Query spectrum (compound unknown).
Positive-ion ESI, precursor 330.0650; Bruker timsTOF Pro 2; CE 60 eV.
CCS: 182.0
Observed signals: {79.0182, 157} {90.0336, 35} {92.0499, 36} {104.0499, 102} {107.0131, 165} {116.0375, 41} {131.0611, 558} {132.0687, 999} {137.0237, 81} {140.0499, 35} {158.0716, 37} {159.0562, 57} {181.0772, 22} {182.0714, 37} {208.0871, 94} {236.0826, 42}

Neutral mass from [M+H]+: 330.0650 - 1.0073 = 329.0577 Da.
Taking C16H12ClN3O3 from the 82 candidates at 10 ppm (+3.1 ppm error, RDBE 12).
Can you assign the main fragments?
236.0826 C14H10N3O+, loss of C2H3ClO2
132.0687 C8H8N2+, loss of C8H5ClNO3
131.0611 C8H7N2+, loss of C8H6ClNO3
116.0375 C7H4N2+, loss of C9H9ClNO3
107.0131 C6H3O2+, loss of C10H10ClN3O
Give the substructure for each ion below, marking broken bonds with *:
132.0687 *c1ccc2c(c1)ncn2C
131.0611 *c1ccc2c(c1)ncn2C
116.0375 *c1ccc2c(c1)ncn2*
The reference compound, Cn1cnc2cc(C(=O)Nc3cc4c(cc3Cl)OCO4)ccc21, has the formula C16H12ClN3O3.
